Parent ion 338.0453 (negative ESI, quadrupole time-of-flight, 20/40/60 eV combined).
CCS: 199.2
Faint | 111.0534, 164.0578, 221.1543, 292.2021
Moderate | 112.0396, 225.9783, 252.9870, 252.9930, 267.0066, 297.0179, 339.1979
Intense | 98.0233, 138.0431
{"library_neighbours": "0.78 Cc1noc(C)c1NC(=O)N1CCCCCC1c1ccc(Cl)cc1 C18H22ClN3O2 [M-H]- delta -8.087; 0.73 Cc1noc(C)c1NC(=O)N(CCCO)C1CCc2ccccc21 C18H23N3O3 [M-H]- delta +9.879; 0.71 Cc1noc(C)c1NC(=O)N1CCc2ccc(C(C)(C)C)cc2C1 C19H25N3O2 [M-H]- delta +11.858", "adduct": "[M-H]-", "neutral_mass": "339.0541", "formula": "C15H15Cl2N3O2", "fragments": "297.0179 C13H11Cl2N2O2-", "smiles": "Cc1noc(C)c1NC(=O)N1CCc2c(ccc(Cl)c2Cl)C1"}
